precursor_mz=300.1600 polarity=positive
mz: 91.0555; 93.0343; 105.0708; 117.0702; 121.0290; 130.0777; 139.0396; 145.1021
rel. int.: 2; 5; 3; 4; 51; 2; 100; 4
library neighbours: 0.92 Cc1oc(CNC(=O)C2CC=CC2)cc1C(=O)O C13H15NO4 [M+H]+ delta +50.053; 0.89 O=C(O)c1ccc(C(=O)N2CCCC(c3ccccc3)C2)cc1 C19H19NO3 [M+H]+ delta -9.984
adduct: [M+H]+
formula: C18H21NO3
fragments: 139.0396 C7H7O3+; 121.0290 C7H5O2+; 93.0343 C6H5O+
rdbe: 9
smiles: Cc1oc(C(=O)NC2(c3ccccc3)CC2(C)C)cc1CO
name: N-(2,2-dimethyl-1-phenylcyclopropyl)-4-(hydroxymethyl)-5-methylfuran-2-carboxamide
instrument: Bruker timsTOF Pro 2
collision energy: 40 eV
ccs: 253.2
